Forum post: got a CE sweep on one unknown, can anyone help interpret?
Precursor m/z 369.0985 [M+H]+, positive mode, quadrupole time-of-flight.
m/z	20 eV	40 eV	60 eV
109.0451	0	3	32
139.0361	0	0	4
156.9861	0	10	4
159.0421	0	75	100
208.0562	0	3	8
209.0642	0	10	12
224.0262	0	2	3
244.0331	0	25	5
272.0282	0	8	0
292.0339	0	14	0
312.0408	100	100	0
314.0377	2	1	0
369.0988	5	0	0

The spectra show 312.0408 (C15H10ClF3NO+) as the strongest signal at low energy, with 159.0421 (C8H6F3+) taking its place at high energy.
{"fragments": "312.0408 C15H10ClF3NO+; 292.0339 C15H9ClF2NO+; 159.0421 C8H6F3+; 109.0451 C7H6F+", "formula": "C18H16ClF3N2O", "smiles": "O=C(NC1CC1)c1ccc(NCc2ccccc2C(F)(F)F)cc1Cl"}
